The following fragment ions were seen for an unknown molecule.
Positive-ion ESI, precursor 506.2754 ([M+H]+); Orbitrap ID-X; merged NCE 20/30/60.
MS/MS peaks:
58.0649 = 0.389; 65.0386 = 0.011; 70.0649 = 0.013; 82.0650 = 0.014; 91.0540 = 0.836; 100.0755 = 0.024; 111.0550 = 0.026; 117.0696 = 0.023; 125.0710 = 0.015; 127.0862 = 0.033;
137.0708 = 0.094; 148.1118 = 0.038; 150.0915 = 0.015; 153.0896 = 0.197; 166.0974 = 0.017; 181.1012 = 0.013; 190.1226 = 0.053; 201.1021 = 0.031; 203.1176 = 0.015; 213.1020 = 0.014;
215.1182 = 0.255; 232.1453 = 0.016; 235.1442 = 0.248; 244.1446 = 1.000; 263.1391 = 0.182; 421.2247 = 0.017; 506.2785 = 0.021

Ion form [M+H]+; neutral M computed as 506.2754 - 1.0073 = 505.2681.
Filtering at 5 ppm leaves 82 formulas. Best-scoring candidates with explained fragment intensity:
C23H36ClN9O2 +0.1 ppm, 100%
C22H36N9O3P +0.5 ppm, 100%
C28H35N5O4 -1.5 ppm, 100%
Result: C28H35N5O4 (-1.5 ppm, RDBE 14). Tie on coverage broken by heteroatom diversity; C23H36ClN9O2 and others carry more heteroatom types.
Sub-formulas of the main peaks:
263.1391 C14H19N2O3+, loss of C14H17N3O
244.1446 C14H18N3O+, loss of C14H18N2O3
235.1442 C13H19N2O2+, loss of C15H17N3O2
215.1182 C13H15N2O+, loss of C15H21N3O3
153.0896 C7H11N3O+, loss of C21H25N2O3
91.0540 C7H7+, loss of C21H29N5O4; benzyl/tropylium
58.0649 C3H8N+, loss of C25H28N4O4
The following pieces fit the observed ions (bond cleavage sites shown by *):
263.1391 *C(=O)C(COCc1ccccc1)NC(=O)C(C)(C)N
244.1446 *N1CCC2=NN(C)C(=O)C2(Cc2ccccc2)C1
235.1442 *C(COCc1ccccc1)NC(=O)C(C)(C)N
153.0896 *N1CCC2=NN(C)C(=O)C2(*)C1
Identity: Capromorelin, C28H35N5O4, structure C(=O)(C(COCc1ccccc1)NC(=O)C(C)(C)N)N1CCC2=NN(C)C(=O)C2(Cc2ccccc2)C1.
